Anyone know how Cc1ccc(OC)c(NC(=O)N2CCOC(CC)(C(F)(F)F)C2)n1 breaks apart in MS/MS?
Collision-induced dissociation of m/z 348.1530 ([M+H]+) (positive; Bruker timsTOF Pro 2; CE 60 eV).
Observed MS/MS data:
184.095 / 4.3 = C7H13F3NO+,
165.067 / 31.6,
150.043 / 39.6,
140.070 / 2.1 = C7H10NO2+,
122.061 / 4.9,
122.048 / 10.0,
121.041 / 2.2,
118.047 / 2.3 = C5H6F2N+,
107.037 / 2.5,
103.036 / 3.9 = C5H5F2+,
94.054 / 6.3,
92.050 / 100.0,
83.030 / 2.8 = C5H4F+,
77.020 / 2.2 = C3H3F2+,
74.060 / 4.0 = C3H8NO+,
70.029 / 4.4 = C3H4NO+,
65.039 / 9.2 = C5H5+
Collision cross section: 173.4
